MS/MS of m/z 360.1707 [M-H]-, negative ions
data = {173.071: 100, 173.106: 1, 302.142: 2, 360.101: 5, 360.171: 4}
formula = C22H23N3O2
fragments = 173.071 C10H9N2O-
rdbe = 13
smiles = c12ccccc1CCCC2(C)NC(=O)Nc1ccc2ccc(=O)n(C)c2c1
instrument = Orbitrap ID-X
collision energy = NCE 20
